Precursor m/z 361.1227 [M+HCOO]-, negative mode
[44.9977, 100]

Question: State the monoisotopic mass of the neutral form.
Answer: 316.1245
Question: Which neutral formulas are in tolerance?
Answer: C17H20N2O2S (-0.2 ppm), C9H22ClFN6OS (-1.1 ppm), C10H23ClFN4O2P (+4.4 ppm); 25 CHNOPSFCl formulas within 5 ppm
Question: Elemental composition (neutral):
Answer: C17H20N2O2S
Question: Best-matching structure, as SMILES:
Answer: c1c(CC(C)NC(=O)NCc2cccs2)ccc2c1CCO2
Question: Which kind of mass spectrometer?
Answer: Orbitrap ID-X
Question: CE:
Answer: 15% (normalized)
